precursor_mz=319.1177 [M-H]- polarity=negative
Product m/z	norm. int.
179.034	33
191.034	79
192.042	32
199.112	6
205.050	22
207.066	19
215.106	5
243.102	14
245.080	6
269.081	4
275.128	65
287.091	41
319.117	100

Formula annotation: C17H20O6. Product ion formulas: 287.091 C16H15O5-; 275.128 C16H19O4-; 191.034 C10H7O4-. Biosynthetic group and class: Polyketides / Cyclic polyketides. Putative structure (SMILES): COc1c(C)c2c(c(O)c1CC=C(C)CCC(=O)O)C(=O)OC2. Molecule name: mycophenolic acid. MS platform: Orbitrap ID-X. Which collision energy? 30% (normalized).
